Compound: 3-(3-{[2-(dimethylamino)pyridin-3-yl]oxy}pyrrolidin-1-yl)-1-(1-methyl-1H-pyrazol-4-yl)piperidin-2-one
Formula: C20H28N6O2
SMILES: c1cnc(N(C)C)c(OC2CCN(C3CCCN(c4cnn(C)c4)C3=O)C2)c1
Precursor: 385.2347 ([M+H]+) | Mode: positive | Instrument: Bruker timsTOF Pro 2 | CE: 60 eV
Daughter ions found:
strong (>30%): 150.103
medium (5-30%): 80.050 108.056 110.072 122.097 124.064 139.087 148.088 178.098
weak (<5%): 96.045 152.119 179.106
Collision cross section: 186.4
